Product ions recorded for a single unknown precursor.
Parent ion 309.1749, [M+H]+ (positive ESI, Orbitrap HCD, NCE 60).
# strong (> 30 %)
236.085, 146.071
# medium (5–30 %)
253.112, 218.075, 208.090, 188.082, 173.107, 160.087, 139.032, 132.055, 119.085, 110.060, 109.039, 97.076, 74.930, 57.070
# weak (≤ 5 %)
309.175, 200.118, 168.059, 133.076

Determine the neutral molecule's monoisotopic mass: 308.1671. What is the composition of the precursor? C15H25N4OS+. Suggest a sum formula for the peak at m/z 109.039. C5H5N2O+. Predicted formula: C15H24N4OS. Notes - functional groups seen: amide, thioether, pyrrolidine, pyrimidine. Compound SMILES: CSc1nc(C)cc(N2CCC(C(=O)NC(C)(C)C)C2)n1. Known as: N-tert-butyl-1-[6-methyl-2-(methylsulfanyl)pyrimidin-4-yl]pyrrolidine-3-carboxamide.
